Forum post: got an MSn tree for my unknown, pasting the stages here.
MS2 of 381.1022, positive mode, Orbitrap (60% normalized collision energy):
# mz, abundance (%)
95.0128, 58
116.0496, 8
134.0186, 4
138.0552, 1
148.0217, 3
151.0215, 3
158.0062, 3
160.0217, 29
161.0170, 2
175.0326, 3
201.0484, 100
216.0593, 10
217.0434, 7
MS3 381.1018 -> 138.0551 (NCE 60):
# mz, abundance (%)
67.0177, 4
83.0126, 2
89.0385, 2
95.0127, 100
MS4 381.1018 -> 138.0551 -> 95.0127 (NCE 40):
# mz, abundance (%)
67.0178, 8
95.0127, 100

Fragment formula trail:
C19H17N4O3S+ -(C12H9N3OS)-> C7H8NO2+ -(C2H5N)-> C5H3O2+
Question: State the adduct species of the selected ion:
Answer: [M+H]+
Question: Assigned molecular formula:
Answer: C19H16N4O3S
Question: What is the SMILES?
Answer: Cc1nc(-c2ccc(-c3noc(C(C)NC(=O)c4ccco4)n3)cc2)cs1
Question: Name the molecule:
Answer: N-(1-{3-[4-(2-METHYL-1,3-THIAZOL-4-YL)PHENYL]-1,2,4-OXADIAZOL-5-YL}ETHYL)FURAN-2-CARBOXAMIDE
